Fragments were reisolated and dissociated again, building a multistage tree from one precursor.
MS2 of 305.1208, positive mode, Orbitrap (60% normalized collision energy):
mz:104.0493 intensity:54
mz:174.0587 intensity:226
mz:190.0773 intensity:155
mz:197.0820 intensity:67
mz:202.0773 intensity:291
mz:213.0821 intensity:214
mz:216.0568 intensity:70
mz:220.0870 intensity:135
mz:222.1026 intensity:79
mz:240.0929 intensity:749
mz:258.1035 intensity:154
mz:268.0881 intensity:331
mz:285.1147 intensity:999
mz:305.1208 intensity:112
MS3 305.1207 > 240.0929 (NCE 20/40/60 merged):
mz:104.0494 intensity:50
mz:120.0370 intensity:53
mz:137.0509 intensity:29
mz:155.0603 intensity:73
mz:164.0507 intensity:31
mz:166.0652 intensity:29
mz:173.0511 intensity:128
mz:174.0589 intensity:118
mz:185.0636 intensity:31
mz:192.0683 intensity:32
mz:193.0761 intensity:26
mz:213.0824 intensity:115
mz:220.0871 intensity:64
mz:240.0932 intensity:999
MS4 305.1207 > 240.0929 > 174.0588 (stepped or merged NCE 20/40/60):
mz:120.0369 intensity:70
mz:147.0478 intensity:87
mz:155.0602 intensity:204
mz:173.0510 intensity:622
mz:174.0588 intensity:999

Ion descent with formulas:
C15H15F2N4O+ -(CH4FNO)-> C14H11FN3+ -(C4H4N)-> C10H7FN2+
Question: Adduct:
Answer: [M+H]+
Question: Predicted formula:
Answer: C15H14F2N4O
Question: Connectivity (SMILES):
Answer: NC(=O)C1(F)CCN(c2ncnc(-c3ccccc3)c2F)C1
